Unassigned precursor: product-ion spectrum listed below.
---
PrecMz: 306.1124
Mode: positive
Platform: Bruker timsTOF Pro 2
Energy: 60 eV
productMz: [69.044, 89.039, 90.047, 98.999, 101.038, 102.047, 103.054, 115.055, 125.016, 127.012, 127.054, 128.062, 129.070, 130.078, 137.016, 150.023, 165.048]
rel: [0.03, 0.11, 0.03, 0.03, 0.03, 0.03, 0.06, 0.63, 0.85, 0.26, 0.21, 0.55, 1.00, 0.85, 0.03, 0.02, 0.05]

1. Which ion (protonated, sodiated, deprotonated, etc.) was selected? [M+H]+
2. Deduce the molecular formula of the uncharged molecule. C14H16ClN5O
3. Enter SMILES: O=C(CCc1nn[nH]n1)N1CCCC1c1ccc(Cl)cc1
